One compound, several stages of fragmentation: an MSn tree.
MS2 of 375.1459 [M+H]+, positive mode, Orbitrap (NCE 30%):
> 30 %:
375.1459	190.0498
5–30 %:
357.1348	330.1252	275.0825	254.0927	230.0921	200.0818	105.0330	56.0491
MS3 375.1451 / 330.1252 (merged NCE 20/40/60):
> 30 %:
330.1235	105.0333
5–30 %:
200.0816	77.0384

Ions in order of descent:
C21H19N4O3+, minus CH3NO gives C20H16N3O2+
1. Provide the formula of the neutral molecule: C21H18N4O3
2. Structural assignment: Cc1c(NC(=O)c2cc(-c3ccccc3)on2)c(=O)n(-c2ccccc2)n1C
